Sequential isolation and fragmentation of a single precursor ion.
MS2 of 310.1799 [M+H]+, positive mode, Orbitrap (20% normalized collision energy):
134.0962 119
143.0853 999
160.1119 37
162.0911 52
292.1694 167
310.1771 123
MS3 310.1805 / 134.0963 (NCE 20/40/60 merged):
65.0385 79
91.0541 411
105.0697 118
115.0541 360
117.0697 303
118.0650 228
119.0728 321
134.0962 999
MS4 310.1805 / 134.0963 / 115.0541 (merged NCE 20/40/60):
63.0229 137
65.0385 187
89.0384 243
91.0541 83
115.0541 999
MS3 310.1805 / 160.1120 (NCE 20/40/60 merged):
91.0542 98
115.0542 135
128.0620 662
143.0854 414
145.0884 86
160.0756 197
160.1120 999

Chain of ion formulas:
C20H24NO2+, minus C11H12O2 gives C9H12N+, minus H5N gives C9H7+
C20H24NO2+, minus C9H10O2 gives C11H14N+
1. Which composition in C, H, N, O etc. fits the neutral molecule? C20H23NO2
2. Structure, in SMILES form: Cc1cccc(CC(=O)NCC2(O)CCc3ccccc3C2)c1
